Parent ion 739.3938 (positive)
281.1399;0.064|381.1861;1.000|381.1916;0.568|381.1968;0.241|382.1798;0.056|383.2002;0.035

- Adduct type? [2M+Na]+
- What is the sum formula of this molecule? C19H26N4O3
- Note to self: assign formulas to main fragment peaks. 281.1399 C16H17N4O+
- Enter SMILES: CC(C)(C)OC(=O)N1CCN(Cc2nnc(Cc3ccccc3)o2)CC1
- Which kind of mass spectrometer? Bruker timsTOF Pro 2
- Collision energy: 20 eV
- Collision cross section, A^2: 265.4
